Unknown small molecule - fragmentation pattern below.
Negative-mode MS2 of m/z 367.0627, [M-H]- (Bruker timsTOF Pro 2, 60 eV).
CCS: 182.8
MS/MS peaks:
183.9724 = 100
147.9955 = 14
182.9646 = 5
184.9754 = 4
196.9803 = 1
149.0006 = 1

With [M-H]- as the ion type, we get M = 367.0627 + 1.0073 = 368.0700.
There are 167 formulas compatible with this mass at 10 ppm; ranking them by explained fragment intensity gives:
C9H18F2N2O9S -0.4 ppm, 100%
C13H13FN6O4S -0.9 ppm, 100%
C17H18Cl2N2O3 +1.4 ppm, 99%
Rather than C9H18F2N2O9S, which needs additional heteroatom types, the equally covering C17H18Cl2N2O3 is selected (+1.4 ppm, RDBE 9).
Main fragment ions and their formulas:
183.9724 C8H4Cl2N-, loss of C9H13NO3
182.9646 C8H3Cl2N-, loss of C9H14NO3
147.9955 C8H3ClN-, loss of C9H14ClNO3
Substructures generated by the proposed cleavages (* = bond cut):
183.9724 *c1[nH]c2ccc(Cl)cc2c1Cl
182.9646 *c1[nH]c2ccc(Cl)cc2c1Cl
Name: 4-(3,5-dichloro-1H-indole-2-carbonyl)-1,9-dioxa-4-azaspiro[5.5]undecane; Formula: C17H18Cl2N2O3; SMILES: O=C(c1[nH]c2ccc(Cl)cc2c1Cl)N1CCOC2(CCOCC2)C1
